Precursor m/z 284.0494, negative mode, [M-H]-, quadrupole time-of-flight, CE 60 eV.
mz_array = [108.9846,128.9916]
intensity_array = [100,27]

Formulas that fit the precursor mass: C13H13ClFNO3 (-0.4 ppm), C11H9F2N3O4 (+2.0 ppm), C9H14F3N3S2 (-5.1 ppm), C14H8FN3O3 (+6.0 ppm); 41 CHNOPSFCl formulas within 10 ppm. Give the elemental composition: C13H13ClFNO3. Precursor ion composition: C13H12ClFNO3-. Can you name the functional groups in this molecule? carboxylic acid, amide, benzene ring, pyrrolidine, aryl fluoride, aryl chloride. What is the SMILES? c1c(Cl)ccc(C(=O)N2CCC(C)(C(=O)O)C2)c1F.
